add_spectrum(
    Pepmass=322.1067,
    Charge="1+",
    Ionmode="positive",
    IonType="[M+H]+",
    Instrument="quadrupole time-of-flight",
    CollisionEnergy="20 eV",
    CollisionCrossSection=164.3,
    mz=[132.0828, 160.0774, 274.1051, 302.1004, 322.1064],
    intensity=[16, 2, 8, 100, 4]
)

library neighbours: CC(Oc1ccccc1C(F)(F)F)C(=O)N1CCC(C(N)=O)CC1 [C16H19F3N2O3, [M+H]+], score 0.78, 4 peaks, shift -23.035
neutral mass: 321.0988
candidate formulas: C14H15F4NO3 (+1.9 ppm), C10H22Cl2FN3O3 (-8.7 ppm), C9H13F6N5O (-9.4 ppm); 63 CHNOPSFCl formulas within 10 ppm
formula: C14H15F4NO3
precursor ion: C14H16F4NO3+
smiles: c1ccc(OCC(=O)N2CCOC(CF)C2)c(C(F)(F)F)c1
name: 1-[2-(fluoromethyl)morpholin-4-yl]-2-[2-(trifluoromethyl)phenoxy]ethan-1-one
